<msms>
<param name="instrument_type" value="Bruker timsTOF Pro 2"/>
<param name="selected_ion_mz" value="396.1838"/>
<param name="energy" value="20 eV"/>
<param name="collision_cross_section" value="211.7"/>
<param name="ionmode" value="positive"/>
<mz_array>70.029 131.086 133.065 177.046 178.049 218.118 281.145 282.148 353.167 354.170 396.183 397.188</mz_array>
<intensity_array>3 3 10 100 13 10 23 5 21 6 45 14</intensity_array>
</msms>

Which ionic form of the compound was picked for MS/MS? [M+H]+. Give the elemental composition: C21H22FN5O2. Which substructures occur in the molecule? amide, benzene ring, morpholine, aryl fluoride. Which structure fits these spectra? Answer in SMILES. CCc1ccc(C2CN(C(=O)c3ccc(-n4nnnc4C)cc3F)CCO2)cc1.
